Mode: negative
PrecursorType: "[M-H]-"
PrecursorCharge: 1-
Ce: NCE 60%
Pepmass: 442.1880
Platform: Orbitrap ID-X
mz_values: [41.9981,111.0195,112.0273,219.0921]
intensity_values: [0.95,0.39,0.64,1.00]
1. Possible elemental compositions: C21H30FNO8 (-0.6 ppm), C25H25N5O3 (-1.0 ppm), C12H27ClF5N9O (+1.2 ppm), C14H30FN7O6S (-2.2 ppm), C18H31ClN7O2P (-2.8 ppm); 68 CHNOPSFCl formulas within 5 ppm
2. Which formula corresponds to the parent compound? C25H25N5O3
3. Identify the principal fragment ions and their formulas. 219.0921 C15H11N2-; 111.0195 C4H3N2O2-; 41.9981 CNO-
4. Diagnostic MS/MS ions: 41.9981 = cyanate
5. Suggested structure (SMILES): Cc1ccc2nc(-c3cccnc3)cc(C(=O)N3CCCC3CC3(C)NC(=O)NC3=O)c2c1
